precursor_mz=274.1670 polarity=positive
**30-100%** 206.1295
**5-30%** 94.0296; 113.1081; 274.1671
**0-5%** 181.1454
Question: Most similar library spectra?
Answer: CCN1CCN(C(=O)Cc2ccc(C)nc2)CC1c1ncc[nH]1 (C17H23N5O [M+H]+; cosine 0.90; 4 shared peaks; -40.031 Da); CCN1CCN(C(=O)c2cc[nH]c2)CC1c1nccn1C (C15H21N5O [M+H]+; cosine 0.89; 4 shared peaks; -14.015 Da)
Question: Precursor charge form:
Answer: [M+H]+
Question: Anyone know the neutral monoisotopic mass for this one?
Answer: 273.1590
Question: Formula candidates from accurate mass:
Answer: C14H19N5O (+2.8 ppm), C12H24N3O2P (-3.3 ppm), C13H23NO5 (+7.7 ppm); 10 CHNOPSFCl formulas within 10 ppm
Question: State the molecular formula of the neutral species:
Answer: C14H19N5O
Question: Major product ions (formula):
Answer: 206.1295 C11H16N3O+; 181.1454 C9H17N4+; 113.1081 C6H13N2+; 94.0296 C5H4NO+
Question: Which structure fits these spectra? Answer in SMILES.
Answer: C(=O)(c1cc[nH]c1)N1CCN(CC)C(c2ncc[nH]2)C1
Question: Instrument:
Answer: Bruker timsTOF Pro 2
Question: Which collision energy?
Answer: 20 eV
Question: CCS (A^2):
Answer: 159.4
